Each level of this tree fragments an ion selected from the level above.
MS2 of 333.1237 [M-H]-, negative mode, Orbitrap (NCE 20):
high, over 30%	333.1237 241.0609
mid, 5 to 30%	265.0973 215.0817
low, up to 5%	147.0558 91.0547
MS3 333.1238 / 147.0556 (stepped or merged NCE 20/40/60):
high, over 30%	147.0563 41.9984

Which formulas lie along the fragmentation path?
C20H17N2O3-, minus C12H10O2 gives C8H7N2O-
Formula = C20H18N2O3
Smiles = Cc1ccc(NC(=O)c2ccco2)cc1NC(=O)Cc1ccccc1
